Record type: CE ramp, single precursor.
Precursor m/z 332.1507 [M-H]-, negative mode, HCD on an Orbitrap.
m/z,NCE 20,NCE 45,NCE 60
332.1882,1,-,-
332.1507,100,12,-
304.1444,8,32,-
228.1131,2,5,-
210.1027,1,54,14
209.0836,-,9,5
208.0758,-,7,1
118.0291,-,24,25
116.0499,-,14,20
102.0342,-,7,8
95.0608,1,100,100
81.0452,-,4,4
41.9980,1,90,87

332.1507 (C19H18N5O-) rules the low-energy spectrum, and 95.0608 (C5H7N2-) rules the high-energy one.
Fragments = 210.1027 C13H12N3-; 118.0291 C7H4NO-; 116.0499 C8H6N-; 95.0608 C5H7N2-; 41.9980 CNO-
Formula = C19H19N5O
Smiles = Cc1cc(C)n(Cc2cccc(C(=O)NN=Cc3cccnc3)c2)n1
Name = 3-[(3,5-dimethyl-1H-pyrazol-1-yl)methyl]-N'-(3-pyridinylmethylene)benzohydrazide
